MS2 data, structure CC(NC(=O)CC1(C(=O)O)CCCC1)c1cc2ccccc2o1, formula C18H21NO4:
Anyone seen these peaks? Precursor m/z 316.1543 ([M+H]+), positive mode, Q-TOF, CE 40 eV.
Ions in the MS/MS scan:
91.055 3 C7H7+
115.055 10 C9H7+
117.070 24 C9H9+
126.092 3 C7H12NO+
127.055 3 C10H7+
145.065 100 C10H9O+
Collision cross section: 175.9
